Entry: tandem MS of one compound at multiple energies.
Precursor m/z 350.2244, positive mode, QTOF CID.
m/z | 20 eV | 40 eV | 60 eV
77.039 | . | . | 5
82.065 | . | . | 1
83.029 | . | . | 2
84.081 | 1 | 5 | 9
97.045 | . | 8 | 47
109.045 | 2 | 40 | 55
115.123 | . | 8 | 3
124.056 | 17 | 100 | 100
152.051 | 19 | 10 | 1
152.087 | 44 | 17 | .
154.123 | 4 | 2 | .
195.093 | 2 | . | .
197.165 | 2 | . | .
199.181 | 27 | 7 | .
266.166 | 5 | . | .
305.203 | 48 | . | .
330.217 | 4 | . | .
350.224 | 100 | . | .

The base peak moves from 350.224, C19H29FN3O2+, at the lowest energy to 124.056, C7H7FN+, at the highest.
Precursor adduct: [M+H]+
Formula: C19H28FN3O2
What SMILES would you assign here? CCCCC(=O)N1CCC(CN(C)C(C(N)=O)c2ccc(F)cc2)C1
